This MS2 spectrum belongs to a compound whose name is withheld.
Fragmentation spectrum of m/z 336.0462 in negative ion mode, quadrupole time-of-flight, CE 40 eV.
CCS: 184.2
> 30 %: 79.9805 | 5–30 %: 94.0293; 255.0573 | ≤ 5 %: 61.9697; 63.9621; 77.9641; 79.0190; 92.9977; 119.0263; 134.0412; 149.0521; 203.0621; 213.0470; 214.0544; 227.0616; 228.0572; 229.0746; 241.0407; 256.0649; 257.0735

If [M-H]- is correct, the neutral compound is 336.0462 + 1.0073 = 337.0535 Da.
How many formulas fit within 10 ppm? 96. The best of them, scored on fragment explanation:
C14H12FN3O4S +0.7 ppm, 100%
C15H16NO4PS -0.9 ppm, 100%
C16H16ClNO3S -1.4 ppm, 100%
C10H17ClN5O2PS +1.7 ppm, 100%
C11H13F2N3O5S -2.7 ppm, 100%
Fragment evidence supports C14H12FN3O4S and C15H16NO4PS equally; accepted formula C14H12FN3O4S at +0.7 ppm with RDBE 10.
Given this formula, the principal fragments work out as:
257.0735 C14H10FN2O2-, loss of HNO2S
255.0573 C14H8FN2O2-, loss of H3NO2S
149.0521 C8H6FN2-, loss of C6H5NO4S
79.9805 H2NO2S-, loss of C14H9FN2O2
61.9697 NOS-, loss of C14H11FN2O3
Rough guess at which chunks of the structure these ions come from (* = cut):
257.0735 *c1cc(-c2nc(-c3ccc(F)c(C)c3)no2)oc1C
255.0573 *c1cc(-c2nc(-c3ccc(F)c(C)c3)no2)oc1C
79.9805 *S(N)(=O)=O
Formula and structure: C14H12FN3O4S; o1nc(-c2ccc(F)c(C)c2)nc1-c1cc(S(N)(=O)=O)c(C)o1
